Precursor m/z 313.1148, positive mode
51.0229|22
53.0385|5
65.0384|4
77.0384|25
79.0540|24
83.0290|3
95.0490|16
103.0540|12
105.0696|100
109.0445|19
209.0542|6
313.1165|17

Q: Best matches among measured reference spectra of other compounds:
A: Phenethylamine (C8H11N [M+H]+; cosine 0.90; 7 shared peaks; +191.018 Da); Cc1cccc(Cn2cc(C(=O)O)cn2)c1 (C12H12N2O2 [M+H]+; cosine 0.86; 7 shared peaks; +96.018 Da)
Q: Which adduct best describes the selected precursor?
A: [M]+
Q: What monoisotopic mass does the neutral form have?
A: 313.1148
Q: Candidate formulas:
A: C15H20FNO3S (+1.8 ppm), C12H21F2NO4S (-1.9 ppm), C10H24ClN5S2 (-2.6 ppm), C10H15F4N5O2 (-2.7 ppm), C9H16N9O2P (-3.5 ppm); 18 CHNOPSFCl formulas within 5 ppm
Q: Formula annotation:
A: C15H20FNO3S
Q: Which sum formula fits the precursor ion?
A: C15H20FNO3S+
Q: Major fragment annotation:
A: 109.0445 C7H6F+, 105.0696 C8H9+, 79.0540 C6H7+, 77.0384 C6H5+, 51.0229 C4H3+
Q: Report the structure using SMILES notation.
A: COc1cc(S(=O)(=O)NCCC2=CCCCC2)ccc1F
Q: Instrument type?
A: Orbitrap ID-X, MSn scans merged into one pseudo-MS2
Q: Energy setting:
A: merged NCE 20/30/40/60
